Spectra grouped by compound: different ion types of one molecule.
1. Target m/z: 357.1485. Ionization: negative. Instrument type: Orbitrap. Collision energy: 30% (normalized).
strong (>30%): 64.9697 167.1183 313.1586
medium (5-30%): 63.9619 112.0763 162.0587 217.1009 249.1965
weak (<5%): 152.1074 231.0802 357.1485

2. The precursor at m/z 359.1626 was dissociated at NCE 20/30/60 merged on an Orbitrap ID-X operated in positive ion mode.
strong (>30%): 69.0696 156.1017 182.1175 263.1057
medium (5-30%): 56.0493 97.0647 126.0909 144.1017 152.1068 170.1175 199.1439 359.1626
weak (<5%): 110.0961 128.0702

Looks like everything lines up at 358.1558 from 357.1485 as [M-H]-, 358.1553 from 359.1626 as [M+H]+ neutral.
Formula: C16H26N2O5S
Fragments: from the [M+H]+ precursor, 263.1057 C10H19N2O4S+; 144.1017 C7H14NO2+; 97.0647 C6H9O+; 69.0696 C5H9+; 56.0493 C3H6N+
Smiles: OC(=O)C1CCN(S(=O)(=O)C2CN(C(=O)C3CCCC3)C2)C1CC
